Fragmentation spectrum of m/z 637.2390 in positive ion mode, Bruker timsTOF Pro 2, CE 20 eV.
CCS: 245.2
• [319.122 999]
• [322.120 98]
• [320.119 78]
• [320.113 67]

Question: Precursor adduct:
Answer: [2M+H]+
Question: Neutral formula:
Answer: C15H18N4O2S
Question: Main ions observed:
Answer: 319.122 C15H19N4O2S+
Question: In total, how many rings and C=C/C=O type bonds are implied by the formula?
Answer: 9
